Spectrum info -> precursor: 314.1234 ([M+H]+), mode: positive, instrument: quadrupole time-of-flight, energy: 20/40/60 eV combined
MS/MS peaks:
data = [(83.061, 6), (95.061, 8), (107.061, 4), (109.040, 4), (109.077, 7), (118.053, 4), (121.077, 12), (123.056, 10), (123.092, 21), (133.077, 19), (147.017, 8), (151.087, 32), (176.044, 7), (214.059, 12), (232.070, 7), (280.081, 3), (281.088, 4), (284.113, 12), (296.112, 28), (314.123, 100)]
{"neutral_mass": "313.1150", "precursor_ion": "C13H15F3N5O+", "fragments": "296.112 C13H13F3N5+, 284.113 C12H13F3N5+, 151.087 C8H11N2O+", "neutral_losses": "H2O (water) to 296.112; CH2O (formaldehyde) to 284.113", "formula": "C13H14F3N5O", "rdbe": "8", "groups": "aniline nitrogen; imidazole; pyrimidine; trifluoromethyl", "smiles": "Cn1ccnc1C1OCCC1Nc1nccc(C(F)(F)F)n1"}
